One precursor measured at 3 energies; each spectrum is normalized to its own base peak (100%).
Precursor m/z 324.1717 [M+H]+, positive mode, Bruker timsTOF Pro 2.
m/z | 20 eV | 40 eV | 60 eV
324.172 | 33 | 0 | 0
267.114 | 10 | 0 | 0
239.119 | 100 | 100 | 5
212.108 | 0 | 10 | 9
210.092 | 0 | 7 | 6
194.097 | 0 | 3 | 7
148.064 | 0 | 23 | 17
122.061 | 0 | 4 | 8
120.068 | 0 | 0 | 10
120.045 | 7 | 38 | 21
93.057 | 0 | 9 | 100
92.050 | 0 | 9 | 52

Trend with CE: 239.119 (C15H15N2O+) dominant early, 93.057 (C6H7N+) dominant late.
formula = C19H21N3O2
smiles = Cc1ccc(C(=O)NC(Cc2ccccc2)C(=O)NC2CC2)cn1
